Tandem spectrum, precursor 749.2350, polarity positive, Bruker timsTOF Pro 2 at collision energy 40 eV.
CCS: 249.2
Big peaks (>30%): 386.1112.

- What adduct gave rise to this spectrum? [2M+Na]+
- What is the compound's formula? C20H17N3O4
- Formula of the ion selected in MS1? C40H34N6NaO8+
- Fragment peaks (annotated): 386.1112 C20H17N3NaO4+
